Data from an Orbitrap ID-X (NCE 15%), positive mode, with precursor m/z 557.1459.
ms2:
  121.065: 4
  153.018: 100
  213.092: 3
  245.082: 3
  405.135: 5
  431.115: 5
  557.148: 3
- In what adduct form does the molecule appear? [M+H]+
- Exact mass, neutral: 556.1369
- Possible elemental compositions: C31H24O10 (+3.0 ppm), C23H30F5N2O2PS2 (-3.6 ppm), C21H34ClN2O9PS (-4.5 ppm); 359 CHNOPSFCl formulas within 5 ppm
- Give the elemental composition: C31H24O10
- Which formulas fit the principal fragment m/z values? 431.115 C25H19O7+; 405.135 C24H21O6+; 245.082 C14H13O4+; 213.092 C14H13O2+; 153.018 C7H5O4+; 121.065 C8H9O+
- Predicted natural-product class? Shikimates and Phenylpropanoids / Flavonoids
- Key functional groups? ketone; phenol; methoxy; benzene ring
- What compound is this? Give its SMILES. COc1ccc(C2Oc3cc(O)cc(O)c3C(=O)C2C2C(=O)c3c(O)cc(O)cc3OC2c2ccc(O)cc2)cc1
- Name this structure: Sikokianin C
